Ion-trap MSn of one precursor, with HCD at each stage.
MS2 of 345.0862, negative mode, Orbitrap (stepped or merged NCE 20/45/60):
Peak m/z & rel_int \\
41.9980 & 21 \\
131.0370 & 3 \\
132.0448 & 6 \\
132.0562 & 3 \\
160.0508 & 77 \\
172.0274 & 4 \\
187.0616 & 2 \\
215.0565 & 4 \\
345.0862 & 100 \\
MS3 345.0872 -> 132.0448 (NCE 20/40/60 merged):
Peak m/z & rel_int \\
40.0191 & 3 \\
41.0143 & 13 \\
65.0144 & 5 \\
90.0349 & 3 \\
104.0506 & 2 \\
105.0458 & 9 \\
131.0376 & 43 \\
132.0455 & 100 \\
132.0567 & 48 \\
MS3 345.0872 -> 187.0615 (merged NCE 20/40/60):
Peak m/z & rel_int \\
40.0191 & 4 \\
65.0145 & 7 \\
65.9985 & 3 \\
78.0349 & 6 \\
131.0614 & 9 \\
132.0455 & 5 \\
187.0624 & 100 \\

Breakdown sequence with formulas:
C15H14ClN6O2- -(C6H7ClN2O)-> C9H7N4O-
adduct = [M-H]-
formula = C15H15ClN6O2
smiles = CCn1cc(Cl)c(C(=O)N2CCc3nc4cc[nH]n4c(=O)c3C2)n1
